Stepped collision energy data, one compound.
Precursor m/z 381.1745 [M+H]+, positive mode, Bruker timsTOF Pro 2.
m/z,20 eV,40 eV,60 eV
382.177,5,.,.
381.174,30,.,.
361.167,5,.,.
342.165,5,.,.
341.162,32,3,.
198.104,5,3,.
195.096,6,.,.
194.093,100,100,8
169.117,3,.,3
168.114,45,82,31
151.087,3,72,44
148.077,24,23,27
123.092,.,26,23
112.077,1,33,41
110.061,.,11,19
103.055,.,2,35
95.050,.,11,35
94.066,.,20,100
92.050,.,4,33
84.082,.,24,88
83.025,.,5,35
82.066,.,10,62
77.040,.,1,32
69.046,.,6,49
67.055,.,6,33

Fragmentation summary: 341.162 C18H21N4O3+, 123.092 C7H11N2+, 112.077 C6H10NO+, 110.061 C6H8NO+, 84.082 C5H10N+, 82.066 C5H8N+, 69.046 C3H5N2+, 67.055 C5H7+. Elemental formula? C18H22F2N4O3. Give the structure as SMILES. Cc1noc(C2CCN(C(=O)NCCc3ccccc3OC(F)F)CC2)n1.
